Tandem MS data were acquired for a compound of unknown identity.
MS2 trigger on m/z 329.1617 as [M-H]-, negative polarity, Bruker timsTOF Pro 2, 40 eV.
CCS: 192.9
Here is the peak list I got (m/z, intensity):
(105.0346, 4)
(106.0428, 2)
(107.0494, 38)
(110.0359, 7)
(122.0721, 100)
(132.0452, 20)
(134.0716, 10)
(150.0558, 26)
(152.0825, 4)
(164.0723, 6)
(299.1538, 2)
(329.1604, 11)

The [M-H]- assignment implies a neutral mass of 329.1617 + 1.0073 = 330.1690 Da.
Formula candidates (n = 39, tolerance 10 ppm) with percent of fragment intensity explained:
C17H22N4O3 -0.6 ppm, 100%
C12H23ClN8O +1.9 ppm, 100%
C11H23N8O2P +2.5 ppm, 100%
C10H22N10OS -2.7 ppm, 100%
Rather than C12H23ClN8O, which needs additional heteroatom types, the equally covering C17H22N4O3 is selected (-0.6 ppm, RDBE 9).
So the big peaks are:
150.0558 C8H8NO2-, loss of C9H13N3O
134.0716 C7H8N3-, loss of C10H13NO3
132.0452 C8H6NO-, loss of C9H15N3O2
122.0721 C6H8N3-, loss of C11H13NO3
107.0494 C7H7O-, loss of C10H14N4O2
Proposed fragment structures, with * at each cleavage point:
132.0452 *NC(=O)c1ccc(C)cc1*
Answer: C17H22N4O3, COc1cc(C)ccc1C(=O)NCC1CCOC1c1nnc(C)[nH]1
